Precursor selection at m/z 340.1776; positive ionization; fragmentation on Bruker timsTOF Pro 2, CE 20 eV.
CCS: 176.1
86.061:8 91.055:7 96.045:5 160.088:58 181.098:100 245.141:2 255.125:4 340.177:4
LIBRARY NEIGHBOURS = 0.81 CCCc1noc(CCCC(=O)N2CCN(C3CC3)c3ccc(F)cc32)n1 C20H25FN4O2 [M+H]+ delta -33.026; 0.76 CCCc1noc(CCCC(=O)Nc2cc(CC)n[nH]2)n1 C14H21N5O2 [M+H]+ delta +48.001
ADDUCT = [M+H]+
NEUTRAL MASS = 339.1695
FORMULA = C18H21N5O2
PRECURSOR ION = C18H22N5O2+
FRAGMENTS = 181.098 C9H13N2O2+, 160.088 C9H10N3+, 96.045 C5H6NO+, 91.055 C7H7+, 86.061 C4H8NO+
DIAGNOSTIC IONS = 91.055 = benzyl/tropylium
GROUPS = tertiary amine; benzene ring; morpholine
SMILES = Cc1oncc1CN1CCOCC1c1ncnn1Cc1ccccc1
